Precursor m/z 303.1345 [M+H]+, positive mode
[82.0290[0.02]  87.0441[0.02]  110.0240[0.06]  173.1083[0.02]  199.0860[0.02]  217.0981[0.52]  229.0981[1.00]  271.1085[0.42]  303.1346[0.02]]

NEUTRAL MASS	302.1267
FORMULA	C16H18N2O4
FRAGMENTS	271.1085 C15H15N2O3+; 229.0981 C13H13N2O2+; 217.0981 C12H13N2O2+
NEUTRAL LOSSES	CH4O (methanol) to 271.1085
GROUPS	ester; amide; methoxy; benzene ring
SMILES	COC(=O)CCN(C(=O)c1cc(C)no1)c1ccccc1C
INSTRUMENT	Bruker timsTOF Pro 2
COLLISION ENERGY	20 eV
CCS	165.8
